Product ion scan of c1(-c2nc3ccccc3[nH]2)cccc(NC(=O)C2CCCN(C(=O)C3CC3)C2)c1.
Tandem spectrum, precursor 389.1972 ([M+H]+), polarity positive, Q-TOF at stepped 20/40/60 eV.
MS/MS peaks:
BIG PEAKS, >30%: m/z 210.1036 [C13H12N3+],389.1994 [C23H25N4O2+]
MID-SIZE PEAKS, 5-30%: m/z 84.0821 [C5H10N+],112.0768 [C6H10NO+],152.1080 [C9H14NO+],321.1725 [C19H21N4O+]
SMALL PEAKS, <5%: m/z 180.1031 [C10H14NO2+],303.1615 [C19H19N4+]
